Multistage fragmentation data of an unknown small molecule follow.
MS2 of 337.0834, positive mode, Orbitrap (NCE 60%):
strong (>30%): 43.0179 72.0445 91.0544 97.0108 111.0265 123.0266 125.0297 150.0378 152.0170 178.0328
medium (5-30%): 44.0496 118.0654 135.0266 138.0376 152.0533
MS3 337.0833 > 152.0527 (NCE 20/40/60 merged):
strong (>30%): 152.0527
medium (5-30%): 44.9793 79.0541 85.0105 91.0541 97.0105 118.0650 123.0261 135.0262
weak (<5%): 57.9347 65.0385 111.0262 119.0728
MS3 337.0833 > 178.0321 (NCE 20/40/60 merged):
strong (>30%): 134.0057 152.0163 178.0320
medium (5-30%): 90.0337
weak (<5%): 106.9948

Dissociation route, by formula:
C13H16F3N2O3S+ -(C5H6F3NO3)-> C8H10NS+
C13H16F3N2O3S+ -(C4H8F3NO2)-> C9H8NOS+
Question: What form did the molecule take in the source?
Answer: [M+H]+
Question: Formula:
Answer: C13H15F3N2O3S
Question: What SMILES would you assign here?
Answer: FC(F)(F)CNC(=O)CC(=O)N1CCOC(c2cccs2)C1
